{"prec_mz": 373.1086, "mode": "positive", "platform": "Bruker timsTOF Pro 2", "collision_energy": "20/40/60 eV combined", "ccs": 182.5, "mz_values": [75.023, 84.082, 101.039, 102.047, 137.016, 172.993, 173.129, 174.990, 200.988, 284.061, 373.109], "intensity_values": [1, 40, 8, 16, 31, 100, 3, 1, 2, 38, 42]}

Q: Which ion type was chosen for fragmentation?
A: [M+H]+
Q: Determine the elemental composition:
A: C17H22Cl2N2O3
Q: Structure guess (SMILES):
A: CC(C(=O)N1CCC(N(C)CC(=O)O)CC1)c1c(Cl)cccc1Cl
